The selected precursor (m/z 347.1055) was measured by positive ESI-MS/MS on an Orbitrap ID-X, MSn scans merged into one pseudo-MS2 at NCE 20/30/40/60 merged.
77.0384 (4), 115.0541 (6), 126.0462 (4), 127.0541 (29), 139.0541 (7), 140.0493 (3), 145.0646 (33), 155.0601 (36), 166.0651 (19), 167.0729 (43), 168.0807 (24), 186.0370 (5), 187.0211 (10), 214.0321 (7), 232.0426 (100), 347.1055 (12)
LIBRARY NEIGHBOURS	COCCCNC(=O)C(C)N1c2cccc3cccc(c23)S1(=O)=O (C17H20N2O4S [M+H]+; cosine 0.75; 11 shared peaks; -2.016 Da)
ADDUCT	[M+H]+
NEUTRAL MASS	346.0987
FORMULA	C17H18N2O4S
SMILES	CC(C(=O)N1CCOCC1)N1c2cccc3cccc(c23)S1(=O)=O
